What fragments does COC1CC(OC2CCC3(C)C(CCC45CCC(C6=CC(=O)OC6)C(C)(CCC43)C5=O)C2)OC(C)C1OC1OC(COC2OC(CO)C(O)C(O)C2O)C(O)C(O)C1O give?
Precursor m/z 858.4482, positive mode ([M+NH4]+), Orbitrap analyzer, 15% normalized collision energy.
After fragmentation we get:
- Dominant: 113.059	373.238
- Intermediate: 95.049	189.076	275.113	325.113	517.316
- Minor: 145.050	145.086	163.060	257.102	485.291
